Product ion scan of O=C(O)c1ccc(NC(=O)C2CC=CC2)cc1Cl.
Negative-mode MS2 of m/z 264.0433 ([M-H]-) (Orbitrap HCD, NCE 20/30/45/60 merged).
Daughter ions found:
No.	mass/charge	Rel. Int. [%]
1	41.9982	3
2	65.9982	2
3	90.0346	3
4	117.0218	2
5	126.0113	13
6	161.0111	4
7	170.0009	4
8	184.0763	9
9	220.0527	32
10	264.0424	100
